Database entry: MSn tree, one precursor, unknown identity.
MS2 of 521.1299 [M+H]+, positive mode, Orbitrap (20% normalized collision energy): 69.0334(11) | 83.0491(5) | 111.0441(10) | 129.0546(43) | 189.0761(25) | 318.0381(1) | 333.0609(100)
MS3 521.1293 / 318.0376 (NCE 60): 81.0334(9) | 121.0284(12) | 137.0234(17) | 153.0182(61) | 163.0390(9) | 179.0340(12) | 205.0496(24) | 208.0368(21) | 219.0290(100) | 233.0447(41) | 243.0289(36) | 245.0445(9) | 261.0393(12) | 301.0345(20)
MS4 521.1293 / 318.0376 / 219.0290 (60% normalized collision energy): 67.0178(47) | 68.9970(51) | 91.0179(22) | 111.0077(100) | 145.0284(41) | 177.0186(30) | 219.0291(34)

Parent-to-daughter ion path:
C24H25O13+, minus C9H15O5 gives C15H10O8+, minus C4H3O3 gives C11H7O5+
FORMULA: C24H24O13
SMILES: c1(O)cc(O)cc2oc(-c3cc(O)c(OC)c(O)c3)c(OC3OC(C)C(OC(C)=O)C(O)C3O)c(=O)c12
